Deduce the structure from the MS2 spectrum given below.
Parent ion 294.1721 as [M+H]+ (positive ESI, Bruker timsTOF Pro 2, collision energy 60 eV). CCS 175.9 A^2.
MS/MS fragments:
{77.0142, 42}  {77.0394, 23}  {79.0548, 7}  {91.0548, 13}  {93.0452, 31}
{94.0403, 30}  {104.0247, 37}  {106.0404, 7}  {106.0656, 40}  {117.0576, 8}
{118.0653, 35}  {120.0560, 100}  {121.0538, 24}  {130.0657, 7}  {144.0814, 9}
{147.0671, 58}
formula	C17H19N5
groups	aniline nitrogen; nitrile; benzene ring; piperazine
smiles	CCC1CN(c2ccccc2)CCN1c1cnc(C#N)cn1
